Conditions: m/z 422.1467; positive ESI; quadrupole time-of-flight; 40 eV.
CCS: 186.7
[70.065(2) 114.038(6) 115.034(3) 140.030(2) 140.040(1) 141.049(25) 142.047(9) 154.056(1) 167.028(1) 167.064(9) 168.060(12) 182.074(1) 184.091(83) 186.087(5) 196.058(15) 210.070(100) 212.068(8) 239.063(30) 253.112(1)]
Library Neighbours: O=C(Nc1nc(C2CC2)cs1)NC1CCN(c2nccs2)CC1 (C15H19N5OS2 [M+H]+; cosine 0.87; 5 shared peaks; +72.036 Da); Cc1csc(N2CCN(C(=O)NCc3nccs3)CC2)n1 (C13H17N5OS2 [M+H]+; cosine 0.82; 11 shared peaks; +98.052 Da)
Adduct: [M+H]+
Candidate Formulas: C19H21F2N5O2S (+2.4 ppm), C13H26ClF2N5O4S (+7.6 ppm), C10H22ClF6N7O2 (-7.9 ppm); 178 CHNOPSFCl formulas within 10 ppm
Formula: C19H21F2N5O2S
Precursor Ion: C19H22F2N5O2S+
Fragments: 239.063 C11H9F2N2O2+; 210.070 C9H12N3OS+; 196.058 C10H8F2NO+; 167.064 C8H11N2S+; 142.047 C7H6F2N+
Name: N-[1-(2,6-difluorophenyl)-2-oxopyrrolidin-3-yl]-4-(4-methyl-1,3-thiazol-2-yl)piperazine-1-carboxamide
Smiles: C1CN(C(=O)NC2CCN(c3c(F)cccc3F)C2=O)CCN1c1nc(C)cs1
